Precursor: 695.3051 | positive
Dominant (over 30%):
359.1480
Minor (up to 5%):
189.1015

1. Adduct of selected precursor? [2M+Na]+
2. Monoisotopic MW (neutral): 336.1586
3. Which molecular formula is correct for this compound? C19H20N4O2
4. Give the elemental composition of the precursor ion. C38H40N8NaO4+
5. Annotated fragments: 359.1480 C19H20N4NaO2+
6. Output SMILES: COCCN(Cc1ccccn1)C(=O)c1cc(-c2ccccc2)[nH]n1
7. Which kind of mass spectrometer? Bruker timsTOF Pro 2
8. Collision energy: 40 eV
9. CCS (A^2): 252.9
